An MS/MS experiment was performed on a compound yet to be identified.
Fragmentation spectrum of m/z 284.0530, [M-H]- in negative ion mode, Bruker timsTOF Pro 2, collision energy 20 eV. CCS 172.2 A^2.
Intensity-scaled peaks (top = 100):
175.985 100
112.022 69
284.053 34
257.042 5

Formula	C11H15N3O2S2
Smiles	CCc1ncc(S(=O)(=O)NC2(C#N)CC2(C)C)s1
